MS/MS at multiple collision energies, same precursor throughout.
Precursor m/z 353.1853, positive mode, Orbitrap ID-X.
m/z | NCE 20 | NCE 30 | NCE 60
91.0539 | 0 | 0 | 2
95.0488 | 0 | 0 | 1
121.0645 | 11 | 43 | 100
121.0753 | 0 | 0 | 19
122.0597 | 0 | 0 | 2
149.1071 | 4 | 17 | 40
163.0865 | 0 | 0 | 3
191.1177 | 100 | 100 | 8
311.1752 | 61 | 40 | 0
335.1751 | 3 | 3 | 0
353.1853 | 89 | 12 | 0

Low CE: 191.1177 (C11H15N2O+) most intense. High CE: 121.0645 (C8H9O+) most intense.
- How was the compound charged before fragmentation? [M+H]+
- Assigned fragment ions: 311.1752 C19H23N2O2+, 191.1177 C11H15N2O+, 149.1071 C9H13N2+, 121.0753 C7H9N2+, 121.0645 C8H9O+
- Formula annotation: C21H24N2O3
- Structure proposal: O=C(CCc1ccc(OC)cc1)Nc1ccc2c(c1)N(C(C)=O)CCC2
